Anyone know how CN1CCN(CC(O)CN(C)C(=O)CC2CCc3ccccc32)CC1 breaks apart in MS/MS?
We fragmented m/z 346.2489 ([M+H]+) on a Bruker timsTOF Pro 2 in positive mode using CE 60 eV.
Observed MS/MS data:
117.070; 100 | 115.054; 24 | 91.054; 10 | 70.065; 10 | 113.108; 6 | 97.076; 4 | 98.084; 3 | 157.134; 3 | 124.100; 3 | 88.076; 3 | 139.123; 3 | 96.081; 2 | 82.065; 2
